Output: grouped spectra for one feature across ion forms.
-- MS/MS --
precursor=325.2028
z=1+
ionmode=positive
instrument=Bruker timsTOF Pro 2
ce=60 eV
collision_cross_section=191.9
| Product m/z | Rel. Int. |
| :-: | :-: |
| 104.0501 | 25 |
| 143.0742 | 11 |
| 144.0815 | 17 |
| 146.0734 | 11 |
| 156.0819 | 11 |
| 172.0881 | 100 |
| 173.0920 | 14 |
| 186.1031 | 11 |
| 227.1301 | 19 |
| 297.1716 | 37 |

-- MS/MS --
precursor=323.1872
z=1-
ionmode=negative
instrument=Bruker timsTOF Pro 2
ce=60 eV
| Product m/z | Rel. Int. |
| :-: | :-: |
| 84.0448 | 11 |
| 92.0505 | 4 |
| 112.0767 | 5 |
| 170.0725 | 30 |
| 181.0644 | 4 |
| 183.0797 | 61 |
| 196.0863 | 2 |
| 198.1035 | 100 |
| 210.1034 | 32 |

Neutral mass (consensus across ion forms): 324.1955 from 325.2028 as [M+H]+, 324.1945 from 323.1872 as [M-H]-
Q: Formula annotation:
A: C19H24N4O
Q: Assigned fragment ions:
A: from the [M+H]+ precursor, 297.1716 C17H21N4O+; 227.1301 C13H15N4+; 172.0881 C10H10N3+; 144.0815 C10H10N+; 104.0501 C7H6N+
Q: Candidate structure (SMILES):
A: CC1(C(=O)N2CCC(c3cc(-c4ccncc4)[nH]n3)CC2)CCC1
